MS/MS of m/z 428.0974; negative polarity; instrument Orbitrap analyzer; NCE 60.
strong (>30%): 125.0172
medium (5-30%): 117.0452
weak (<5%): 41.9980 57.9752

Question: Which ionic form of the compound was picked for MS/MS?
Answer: [M-H]-
Question: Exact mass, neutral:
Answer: 429.1042
Question: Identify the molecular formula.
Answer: C18H19N7O2S2
Question: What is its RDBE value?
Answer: 13
Question: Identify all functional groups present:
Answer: amide, imide, urea, thioether, benzene ring
Question: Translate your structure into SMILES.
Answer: c1cc(C)nnc1SCc1nnc(SCC(=O)NC(=O)NC)n1-c1ccccc1
